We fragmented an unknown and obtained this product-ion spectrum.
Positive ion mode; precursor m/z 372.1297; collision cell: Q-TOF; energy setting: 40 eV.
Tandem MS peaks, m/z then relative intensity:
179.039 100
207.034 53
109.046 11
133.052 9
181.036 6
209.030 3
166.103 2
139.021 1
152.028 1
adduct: [M+H]+
formula: C18H18FN5OS
smiles: Cn1ncc2c(SCC(=O)N(Cc3ccccc3F)C3CC3)ncnc21
